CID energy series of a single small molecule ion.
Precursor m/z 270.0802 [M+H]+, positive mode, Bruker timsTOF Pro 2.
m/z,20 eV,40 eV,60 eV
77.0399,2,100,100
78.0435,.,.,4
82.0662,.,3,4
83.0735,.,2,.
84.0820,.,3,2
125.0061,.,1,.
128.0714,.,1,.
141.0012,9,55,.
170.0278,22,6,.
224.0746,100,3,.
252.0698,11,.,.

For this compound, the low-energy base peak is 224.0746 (C11H14NO2S+) and the high-energy base peak is 77.0399 (C6H5+).
FRAGMENTS: 252.0698 C12H14NO3S+, 224.0746 C11H14NO2S+, 170.0278 C7H8NO2S+, 141.0012 C6H5O2S+, 77.0399 C6H5+
FORMULA: C12H15NO4S
SMILES: O=C(O)C1CCCN(S(=O)(=O)c2ccccc2)C1
